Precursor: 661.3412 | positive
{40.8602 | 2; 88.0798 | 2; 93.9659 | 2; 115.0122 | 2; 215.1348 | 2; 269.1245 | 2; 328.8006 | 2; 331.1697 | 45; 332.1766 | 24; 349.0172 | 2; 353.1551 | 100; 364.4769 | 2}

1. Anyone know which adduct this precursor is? [2M+H]+
2. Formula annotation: C15H21F3N4O
3. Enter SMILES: CN(Cc1nncn1C)C(=O)C1C2CCC(CC2)C1C(F)(F)F
4. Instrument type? Bruker timsTOF Pro 2
5. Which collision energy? 20 eV
6. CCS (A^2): 239.2
